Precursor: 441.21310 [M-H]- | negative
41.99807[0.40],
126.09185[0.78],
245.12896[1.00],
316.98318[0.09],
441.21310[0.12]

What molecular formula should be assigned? C23H30N4O5. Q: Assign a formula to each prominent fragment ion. 245.12896 C14H17N2O2-, 126.09185 C7H12NO-, 41.99807 CNO-. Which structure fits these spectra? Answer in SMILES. CCC1(CC)NC(=O)N(CC(=O)N2CC(C(=O)N3CCCCC3)Oc3ccccc32)C1=O. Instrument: Orbitrap ID-X. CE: 30% (normalized).
